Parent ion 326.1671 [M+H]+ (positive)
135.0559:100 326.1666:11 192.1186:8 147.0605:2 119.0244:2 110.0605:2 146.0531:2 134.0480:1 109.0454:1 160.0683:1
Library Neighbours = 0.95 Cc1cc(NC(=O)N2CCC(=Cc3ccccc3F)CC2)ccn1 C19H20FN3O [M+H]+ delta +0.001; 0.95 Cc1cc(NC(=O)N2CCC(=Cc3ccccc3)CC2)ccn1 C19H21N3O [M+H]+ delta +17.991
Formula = C19H20FN3O
Smiles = Cc1cc(NC(=O)N2CCC(=Cc3cccc(F)c3)CC2)ccn1
Name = 4-[(3-fluorophenyl)methylidene]-N-(2-methylpyridin-4-yl)piperidine-1-carboxamide
Instrument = Bruker timsTOF Pro 2
Collision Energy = 20/40/60 eV combined
Ccs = 189.8
